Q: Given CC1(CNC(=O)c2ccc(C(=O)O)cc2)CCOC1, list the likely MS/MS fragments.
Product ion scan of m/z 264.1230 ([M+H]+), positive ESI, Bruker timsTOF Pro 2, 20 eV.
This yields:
above 30% of base peak | 264.1243 [C14H18NO4+]; 149.0238 [C8H5O3+]
5-30% | 99.0811 [C6H11O+]
below 5% | 178.0507 [C9H8NO3+]; 166.0502 [C8H8NO3+]
Ion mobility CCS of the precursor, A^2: 161.3
